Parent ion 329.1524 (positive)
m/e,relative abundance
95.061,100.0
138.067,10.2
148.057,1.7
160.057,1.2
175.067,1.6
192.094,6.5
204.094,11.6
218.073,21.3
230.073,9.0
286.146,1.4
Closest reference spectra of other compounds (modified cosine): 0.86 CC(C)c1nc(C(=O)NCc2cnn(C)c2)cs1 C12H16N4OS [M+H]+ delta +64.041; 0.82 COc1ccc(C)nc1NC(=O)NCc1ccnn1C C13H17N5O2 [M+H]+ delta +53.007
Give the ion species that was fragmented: [M+H]+
Formulas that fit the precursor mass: C16H17FN6O (+1.0 ppm), C14H22FN4O2P (-4.0 ppm), C15H21FN2O5 (+5.1 ppm), C9H22FN6O4P (+8.2 ppm), C13H27ClFN2O2P (-9.6 ppm); 49 CHNOPSFCl formulas within 10 ppm
Formula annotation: C16H17FN6O
Report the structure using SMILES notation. Cc1cc(NC(=O)NCc2ccnn2C)nn1-c1cccc(F)c1
Instrument: Bruker timsTOF Pro 2
CE: 40 eV
CCS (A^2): 183.3
